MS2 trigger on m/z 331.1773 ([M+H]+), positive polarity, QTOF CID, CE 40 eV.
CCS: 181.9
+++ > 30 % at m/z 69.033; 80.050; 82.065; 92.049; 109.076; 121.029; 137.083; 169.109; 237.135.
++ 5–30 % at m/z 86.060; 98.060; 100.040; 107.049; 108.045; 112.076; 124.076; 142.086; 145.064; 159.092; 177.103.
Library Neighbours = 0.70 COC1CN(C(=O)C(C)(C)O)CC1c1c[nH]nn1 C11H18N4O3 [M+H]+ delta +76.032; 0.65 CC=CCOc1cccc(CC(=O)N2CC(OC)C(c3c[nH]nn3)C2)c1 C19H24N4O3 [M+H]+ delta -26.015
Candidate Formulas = C10H22N10OS (+0.4 ppm), C17H22N4O3 (+2.5 ppm), C11H24F2N4O5 (-4.4 ppm), C15H19FN8 (-5.0 ppm); 39 CHNOPSFCl formulas within 10 ppm
Formula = C17H22N4O3
Precursor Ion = C17H23N4O3+
Groups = amide; methoxy; benzene ring; pyrrolidine
Name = 1-[(3S,4S)-3-methoxy-4-(1H-1,2,3-triazol-4-yl)pyrrolidin-1-yl]-4-phenoxybutan-1-one
Smiles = COC1CN(C(=O)CCCOc2ccccc2)CC1c1c[nH]nn1
